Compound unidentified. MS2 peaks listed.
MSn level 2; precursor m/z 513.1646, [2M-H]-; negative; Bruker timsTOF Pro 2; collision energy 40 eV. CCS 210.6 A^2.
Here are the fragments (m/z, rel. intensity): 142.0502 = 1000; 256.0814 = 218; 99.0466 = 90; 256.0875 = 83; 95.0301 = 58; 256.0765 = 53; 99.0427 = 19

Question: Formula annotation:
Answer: C12H13F2NO3
Question: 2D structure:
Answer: CC(C)C(NC(=O)c1c(F)cccc1F)C(=O)O
